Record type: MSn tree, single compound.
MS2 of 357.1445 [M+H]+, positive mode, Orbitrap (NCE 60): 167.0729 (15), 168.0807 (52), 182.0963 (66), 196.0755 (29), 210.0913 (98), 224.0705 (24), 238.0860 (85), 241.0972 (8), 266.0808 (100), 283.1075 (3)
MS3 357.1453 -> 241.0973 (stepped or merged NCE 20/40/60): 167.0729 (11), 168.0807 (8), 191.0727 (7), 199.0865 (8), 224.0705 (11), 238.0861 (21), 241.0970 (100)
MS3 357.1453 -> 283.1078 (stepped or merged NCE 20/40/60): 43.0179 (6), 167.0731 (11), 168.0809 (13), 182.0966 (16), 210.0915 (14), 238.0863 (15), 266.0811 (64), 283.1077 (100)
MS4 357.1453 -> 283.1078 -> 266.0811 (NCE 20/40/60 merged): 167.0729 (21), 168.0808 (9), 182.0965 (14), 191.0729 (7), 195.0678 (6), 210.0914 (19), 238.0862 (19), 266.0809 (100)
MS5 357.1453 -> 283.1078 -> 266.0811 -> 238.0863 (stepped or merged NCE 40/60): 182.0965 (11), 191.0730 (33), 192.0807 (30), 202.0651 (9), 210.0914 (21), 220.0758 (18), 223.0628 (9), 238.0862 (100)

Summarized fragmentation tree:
C19H21N2O5+ -(C5H8O3)-> C14H13N2O2+
C19H21N2O5+ -(C3H6O2)-> C16H15N2O3+ -(H3N)-> C16H12NO3+ -(CO)-> C15H12NO2+
Proposed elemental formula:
C19H20N2O5
Report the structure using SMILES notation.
CCOC(=O)C1=C(N)OC(C)=C(C(C)=O)C12C(=O)N(C)c1ccccc12
